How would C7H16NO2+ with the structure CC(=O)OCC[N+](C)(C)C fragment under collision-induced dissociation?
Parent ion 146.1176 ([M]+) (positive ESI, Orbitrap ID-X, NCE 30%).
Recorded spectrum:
43.0177 ... 14.1 (C2H3O+)
60.0805 ... 4.0 (C3H10N+)
87.0436 ... 100.0 (C4H7O2+)
